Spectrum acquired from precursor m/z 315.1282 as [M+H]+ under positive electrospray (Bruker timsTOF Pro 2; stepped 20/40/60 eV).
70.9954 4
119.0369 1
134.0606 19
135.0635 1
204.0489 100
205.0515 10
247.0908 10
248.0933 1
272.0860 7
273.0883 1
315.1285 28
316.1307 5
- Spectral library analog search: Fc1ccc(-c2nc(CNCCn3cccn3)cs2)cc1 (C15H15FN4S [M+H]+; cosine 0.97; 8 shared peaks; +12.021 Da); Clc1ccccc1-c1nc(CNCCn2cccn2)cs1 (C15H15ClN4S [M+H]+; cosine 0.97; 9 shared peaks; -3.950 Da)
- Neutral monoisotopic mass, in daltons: 314.1201
- Formula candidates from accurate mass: C14H25Cl2FO2 (-2.0 ppm), C10H17F3N4O4 (+2.3 ppm), C16H18N4OS (+2.5 ppm), C18H16F2N2O (-6.8 ppm); 45 CHNOPSFCl formulas within 10 ppm
- Predicted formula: C16H18N4OS
- Label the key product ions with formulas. 247.0908 C13H15N2OS+, 204.0489 C11H10NOS+
- Rings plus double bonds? 10
- Report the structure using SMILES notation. COc1cccc(-c2nc(CNCCn3cccn3)cs2)c1
